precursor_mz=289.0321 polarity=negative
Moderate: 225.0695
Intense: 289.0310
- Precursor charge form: [M-H]-
- Formulas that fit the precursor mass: C10H14N2O4S2 (-0.4 ppm), C10H6N6O5 (-2.0 ppm), C11H13ClFN2O2P (+2.3 ppm), C7H12F2N2O6S (+3.3 ppm), C12H15ClO4S (+4.9 ppm); 29 CHNOPSFCl formulas within 5 ppm
- Candidate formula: C10H14N2O4S2
- Ontology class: Benzenoids > Benzene and substituted derivatives > Sulfanilides
- What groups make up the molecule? aniline nitrogen; sulfonamide; benzene ring
- In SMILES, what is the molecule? NS(=O)(=O)c1ccc(N2CCCCS2(=O)=O)cc1
- Title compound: sultiame
- Instrument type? Orbitrap ID-X
- Energy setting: NCE 20%
